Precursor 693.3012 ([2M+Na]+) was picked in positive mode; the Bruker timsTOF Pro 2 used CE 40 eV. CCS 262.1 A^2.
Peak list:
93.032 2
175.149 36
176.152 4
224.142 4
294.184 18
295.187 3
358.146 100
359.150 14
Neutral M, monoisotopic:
335.1555
Based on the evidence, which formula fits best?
C18H25NO3S
Suggested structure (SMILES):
Cc1cc(CS(=O)(=O)Cc2c(C)cc(C(C)(C)C)cc2C)no1
